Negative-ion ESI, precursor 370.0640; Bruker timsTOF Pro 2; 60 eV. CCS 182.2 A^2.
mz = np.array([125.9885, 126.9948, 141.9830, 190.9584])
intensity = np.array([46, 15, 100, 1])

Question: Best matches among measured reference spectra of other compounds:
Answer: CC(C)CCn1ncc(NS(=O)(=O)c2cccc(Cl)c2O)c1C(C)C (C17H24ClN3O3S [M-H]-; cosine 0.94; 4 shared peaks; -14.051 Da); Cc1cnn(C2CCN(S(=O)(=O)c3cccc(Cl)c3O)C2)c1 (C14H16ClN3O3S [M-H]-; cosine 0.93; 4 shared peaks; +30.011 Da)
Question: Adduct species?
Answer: [M-H]-
Question: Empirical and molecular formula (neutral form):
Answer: C15H18ClN3O4S
Question: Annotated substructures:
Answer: phenol; sulfonamide; benzene ring; pyrazole; aryl chloride
Question: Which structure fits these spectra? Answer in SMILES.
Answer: Cc1c(NS(=O)(=O)c2cccc(Cl)c2O)cnn1C1CCOCC1
Question: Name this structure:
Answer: 3-chloro-2-hydroxy-N-[5-methyl-1-(oxan-4-yl)-1H-pyrazol-4-yl]benzene-1-sulfonamide
